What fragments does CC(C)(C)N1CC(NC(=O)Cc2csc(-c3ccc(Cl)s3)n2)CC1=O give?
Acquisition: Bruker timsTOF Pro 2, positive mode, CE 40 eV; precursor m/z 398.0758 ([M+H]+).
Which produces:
213.956   100%, 241.951   48%,
84.045   23%, 258.977   20%,
281.993   10%, 342.014   7%,
101.071   3%
Collision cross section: 200.1
